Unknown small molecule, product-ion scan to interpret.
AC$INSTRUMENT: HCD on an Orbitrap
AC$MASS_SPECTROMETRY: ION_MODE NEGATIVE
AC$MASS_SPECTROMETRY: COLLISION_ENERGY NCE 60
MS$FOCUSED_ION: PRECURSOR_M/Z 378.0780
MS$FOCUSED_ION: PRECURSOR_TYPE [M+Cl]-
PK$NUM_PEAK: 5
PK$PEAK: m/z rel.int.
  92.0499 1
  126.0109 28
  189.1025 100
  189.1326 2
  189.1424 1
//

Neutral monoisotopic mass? 343.1088. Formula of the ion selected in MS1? C18H18Cl2N3O2-. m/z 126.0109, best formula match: C6H5ClN-. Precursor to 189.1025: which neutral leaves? C7H5Cl2NO. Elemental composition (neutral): C18H18ClN3O2. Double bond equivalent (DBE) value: 11. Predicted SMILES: c1cc(NC(=O)Nc2cccc(Cl)c2)ccc1C(=O)N1CCCC1.
